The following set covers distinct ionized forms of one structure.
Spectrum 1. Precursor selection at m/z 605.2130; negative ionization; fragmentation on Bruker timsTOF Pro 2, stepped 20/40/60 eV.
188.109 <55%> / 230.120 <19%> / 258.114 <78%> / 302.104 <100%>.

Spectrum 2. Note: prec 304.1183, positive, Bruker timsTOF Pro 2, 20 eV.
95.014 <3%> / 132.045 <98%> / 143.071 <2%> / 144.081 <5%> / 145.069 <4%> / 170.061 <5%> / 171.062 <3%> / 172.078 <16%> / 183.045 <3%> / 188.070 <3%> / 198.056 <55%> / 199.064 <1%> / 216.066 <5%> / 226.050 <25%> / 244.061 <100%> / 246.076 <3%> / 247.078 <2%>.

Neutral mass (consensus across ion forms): 303.1101 from 605.2130 as [2M-H]-; 303.1110 from 304.1183 as [M+H]+
{"formula": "C16H17NO5", "fragments": "from the [2M-H]- precursor, 302.104 C16H16NO5-, 258.114 C15H16NO3-, 230.120 C14H16NO2-", "smiles": "CC(C)OCc1cccc(NC(=O)c2cc(C(=O)O)co2)c1"}
